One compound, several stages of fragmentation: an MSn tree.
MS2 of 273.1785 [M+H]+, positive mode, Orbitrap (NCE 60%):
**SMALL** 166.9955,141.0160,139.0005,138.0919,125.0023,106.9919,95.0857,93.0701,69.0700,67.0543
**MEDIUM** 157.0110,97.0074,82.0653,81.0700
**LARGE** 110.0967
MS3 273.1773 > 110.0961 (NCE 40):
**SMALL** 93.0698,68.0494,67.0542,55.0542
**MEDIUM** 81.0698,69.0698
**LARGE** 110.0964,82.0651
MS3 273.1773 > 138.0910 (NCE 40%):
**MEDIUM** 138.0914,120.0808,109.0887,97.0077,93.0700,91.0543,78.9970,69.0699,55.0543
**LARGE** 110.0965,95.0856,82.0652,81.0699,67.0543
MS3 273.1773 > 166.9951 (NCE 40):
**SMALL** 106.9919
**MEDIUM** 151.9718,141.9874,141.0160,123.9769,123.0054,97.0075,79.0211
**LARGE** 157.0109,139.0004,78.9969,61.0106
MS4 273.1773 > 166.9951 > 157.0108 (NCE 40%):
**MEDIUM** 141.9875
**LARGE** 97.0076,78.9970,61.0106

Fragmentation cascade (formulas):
C14H23F2N2O+ -(C7H11F2NO)-> C7H12N+
C14H23F2N2O+ -(C6H11F2N)-> C8H12NO+
{"formula": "C14H22F2N2O", "smiles": "CC1(CNC(=O)C23CCCC2NCC3)CC(F)(F)C1"}
